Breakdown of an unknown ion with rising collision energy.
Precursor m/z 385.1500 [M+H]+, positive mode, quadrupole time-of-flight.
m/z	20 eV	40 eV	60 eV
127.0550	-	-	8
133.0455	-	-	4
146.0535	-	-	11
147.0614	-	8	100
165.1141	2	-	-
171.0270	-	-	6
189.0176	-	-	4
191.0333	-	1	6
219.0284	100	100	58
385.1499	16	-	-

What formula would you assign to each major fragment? 219.0284 C12H8FOS+. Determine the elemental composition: C20H21FN4OS. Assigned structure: Cc1sc(C(=O)N2CCN(c3cnn(C)c3)CC2)cc1-c1ccc(F)cc1.
